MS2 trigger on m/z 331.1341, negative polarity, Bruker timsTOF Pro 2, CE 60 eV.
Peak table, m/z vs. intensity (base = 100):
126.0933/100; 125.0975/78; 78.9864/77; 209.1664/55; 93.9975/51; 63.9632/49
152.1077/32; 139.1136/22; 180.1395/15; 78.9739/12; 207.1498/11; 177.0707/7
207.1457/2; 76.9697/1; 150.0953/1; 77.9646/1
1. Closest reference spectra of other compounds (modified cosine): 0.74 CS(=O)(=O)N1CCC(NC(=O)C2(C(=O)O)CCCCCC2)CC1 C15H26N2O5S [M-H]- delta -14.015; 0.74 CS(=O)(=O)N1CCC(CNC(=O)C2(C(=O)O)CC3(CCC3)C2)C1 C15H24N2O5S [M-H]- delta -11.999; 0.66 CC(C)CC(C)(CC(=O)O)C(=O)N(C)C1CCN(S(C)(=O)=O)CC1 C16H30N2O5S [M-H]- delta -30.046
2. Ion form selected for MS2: [M-H]-
3. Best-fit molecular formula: C14H24N2O5S
4. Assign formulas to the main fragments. 209.1664 C12H21N2O-; 126.0933 C7H12NO-; 93.9975 CH4NO2S-; 78.9864 CH3O2S-; 63.9632 O2S-
5. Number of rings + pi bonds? 4
6. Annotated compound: 1-[(1-methanesulfonylpiperidin-4-yl)carbamoyl]cyclohexane-1-carboxylic acid
7. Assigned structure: C(=O)(O)C1(C(=O)NC2CCN(S(C)(=O)=O)CC2)CCCCC1
